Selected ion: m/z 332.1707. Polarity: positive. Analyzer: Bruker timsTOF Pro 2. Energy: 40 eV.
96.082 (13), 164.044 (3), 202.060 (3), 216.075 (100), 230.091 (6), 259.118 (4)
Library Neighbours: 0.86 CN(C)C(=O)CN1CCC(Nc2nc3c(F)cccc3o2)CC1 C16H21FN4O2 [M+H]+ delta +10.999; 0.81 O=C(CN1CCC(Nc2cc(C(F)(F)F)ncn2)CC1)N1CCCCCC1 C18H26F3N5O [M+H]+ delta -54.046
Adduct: [M+H]+
Formula: C14H20F3N5O
Rdbe: 6
Groups: amide; tertiary amine; piperidine; trifluoromethyl
Smiles: CN(C)C(=O)CN1CCC(Nc2ccc(C(F)(F)F)nn2)CC1
